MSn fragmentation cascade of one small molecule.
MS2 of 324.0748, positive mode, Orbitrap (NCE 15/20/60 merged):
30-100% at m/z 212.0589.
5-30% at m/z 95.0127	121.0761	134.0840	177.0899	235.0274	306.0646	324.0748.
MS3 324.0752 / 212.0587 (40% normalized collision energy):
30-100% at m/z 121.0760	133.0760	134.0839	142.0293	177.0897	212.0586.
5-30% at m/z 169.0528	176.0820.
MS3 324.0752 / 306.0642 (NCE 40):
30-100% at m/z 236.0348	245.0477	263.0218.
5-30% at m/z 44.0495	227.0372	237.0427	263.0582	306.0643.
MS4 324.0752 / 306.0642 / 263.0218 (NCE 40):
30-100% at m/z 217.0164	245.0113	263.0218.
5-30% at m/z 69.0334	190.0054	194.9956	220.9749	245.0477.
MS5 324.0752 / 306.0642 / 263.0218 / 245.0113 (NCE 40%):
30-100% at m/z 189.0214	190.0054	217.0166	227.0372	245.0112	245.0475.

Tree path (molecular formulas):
C14H15ClN3O4+, minus C5H4O3 gives C9H11ClN3O+
C14H15ClN3O4+, minus H2O gives C14H13ClN3O3+, minus C2H5N gives C12H8ClN2O3+, minus H2O gives C12H6ClN2O2+
Determine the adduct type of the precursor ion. [M+H]+. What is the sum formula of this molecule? C14H14ClN3O4. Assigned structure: c1(Cl)ccc(NC(=O)C2(C(=O)O)CC2)cc1N1CCNC1=O.
